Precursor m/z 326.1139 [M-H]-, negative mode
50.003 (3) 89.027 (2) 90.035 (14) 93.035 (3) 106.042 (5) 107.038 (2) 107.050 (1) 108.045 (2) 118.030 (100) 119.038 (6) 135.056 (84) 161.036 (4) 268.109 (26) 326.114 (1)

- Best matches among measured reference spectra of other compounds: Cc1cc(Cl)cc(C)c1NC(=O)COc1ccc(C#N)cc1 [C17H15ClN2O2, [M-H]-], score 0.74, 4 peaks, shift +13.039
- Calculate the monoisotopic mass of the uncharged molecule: 327.1219
- Possible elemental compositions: C11H18N7O3P (+0.9 ppm), C17H17N3O4 (-2.2 ppm), C11H26N3O2PS2 (+2.4 ppm), C10H23ClN5O3P (-4.7 ppm); 24 CHNOPSFCl formulas within 5 ppm
- What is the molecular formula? C17H17N3O4
- Write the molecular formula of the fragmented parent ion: C17H16N3O4-
- The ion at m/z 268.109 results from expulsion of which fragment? C2H2O2
- Which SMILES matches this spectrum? Cc1ccc(NC(=O)NN=Cc2ccc(OCC(=O)O)cc2)cc1
- Which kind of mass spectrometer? Orbitrap ID-X, MSn scans merged into one pseudo-MS2
- Collision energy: NCE 15/20/40/60 merged
